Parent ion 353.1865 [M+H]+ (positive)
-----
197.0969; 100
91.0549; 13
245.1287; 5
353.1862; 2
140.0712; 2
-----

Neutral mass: 352.1787. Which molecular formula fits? C21H24N2O3. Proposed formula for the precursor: C21H25N2O3+. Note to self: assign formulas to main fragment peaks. 245.1287 C14H17N2O2+; 197.0969 C14H13O+; 91.0549 C7H7+. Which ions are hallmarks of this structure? 91.0549 = benzyl/tropylium. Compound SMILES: COc1ccccc1C(NC(=O)N1CC(O)(C2CC2)C1)c1ccccc1. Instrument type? Bruker timsTOF Pro 2. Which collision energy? 20 eV. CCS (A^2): 189.6.
